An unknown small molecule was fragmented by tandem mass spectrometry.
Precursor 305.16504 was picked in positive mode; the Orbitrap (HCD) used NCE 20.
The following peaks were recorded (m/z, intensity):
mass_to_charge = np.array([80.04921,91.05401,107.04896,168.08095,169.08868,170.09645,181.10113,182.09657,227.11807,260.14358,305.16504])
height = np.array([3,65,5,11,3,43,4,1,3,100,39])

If [M+H]+ is correct, the neutral compound is 305.16504 - 1.0073 = 304.1578 Da.
Considering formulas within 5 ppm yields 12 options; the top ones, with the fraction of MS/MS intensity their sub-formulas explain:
C20H20N2O +0.7 ppm, 100%
C10H18F2N8O +2.0 ppm, 100%
C17H21FN2O2 -3.1 ppm, 58%
Tie-break: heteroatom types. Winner C20H20N2O (+0.7 ppm, RDBE 12); runner-up C10H18F2N8O needs more element kinds.
Explained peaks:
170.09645 C12H12N+, loss of C8H9NO
169.08868 C12H11N+, loss of C8H10NO
168.08095 C12H10N+, loss of C8H11NO
107.04896 C7H7O+, loss of C13H14N2
91.05401 C7H7+, loss of C13H14N2O; benzyl/tropylium
80.04921 C5H6N+, loss of C15H15NO
Structural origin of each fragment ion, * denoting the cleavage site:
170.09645 *C(Cc1ccccc1)n1cccc1
169.08868 *C(Cc1ccccc1)n1cccc1
168.08095 *C(Cc1ccccc1)n1cccc1
80.04921 *C(*)n1cccc1
Our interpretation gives N-benzyl-3-phenyl-2-(1H-pyrrol-1-yl)propanamide (C20H20N2O): O=C(NCc1ccccc1)C(Cc1ccccc1)n1cccc1
